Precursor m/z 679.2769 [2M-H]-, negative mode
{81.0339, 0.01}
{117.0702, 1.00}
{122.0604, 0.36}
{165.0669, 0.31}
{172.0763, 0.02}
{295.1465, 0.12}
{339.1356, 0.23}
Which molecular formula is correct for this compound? C19H20N2O4. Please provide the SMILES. Cc1nc(C2CC2)oc1C(=O)N1CC(C(=O)O)C(c2ccccc2)C1. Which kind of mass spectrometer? Bruker timsTOF Pro 2. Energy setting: 60 eV. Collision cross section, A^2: 258.0.
